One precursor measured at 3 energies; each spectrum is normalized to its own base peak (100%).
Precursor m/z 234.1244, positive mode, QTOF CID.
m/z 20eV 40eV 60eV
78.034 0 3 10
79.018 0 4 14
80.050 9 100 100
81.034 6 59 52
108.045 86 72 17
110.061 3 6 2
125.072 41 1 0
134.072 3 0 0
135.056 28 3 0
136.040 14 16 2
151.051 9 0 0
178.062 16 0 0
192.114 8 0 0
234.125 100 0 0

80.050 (C5H6N+) becomes the base peak at high energy, while 234.125 (C12H16N3O2+) holds that role at low energy.
Adduct: [M+H-CH3OH]+
Fragments: 178.062 C8H8N3O2+, 135.056 C7H7N2O+, 125.072 C6H9N2O+, 108.045 C6H6NO+, 81.034 C5H5O+, 80.050 C5H6N+, 79.018 C5H3O+
Formula: C13H19N3O3
Smiles: COCc1ccc(CNc2nnc(C(C)(C)C)o2)o1
